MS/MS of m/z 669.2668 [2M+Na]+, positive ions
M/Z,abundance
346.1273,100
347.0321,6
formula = C17H17N5O2
fragments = 346.1273 C17H17N5NaO2+
instrument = Bruker timsTOF Pro 2
collision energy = stepped 20/40/60 eV
ccs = 290.9
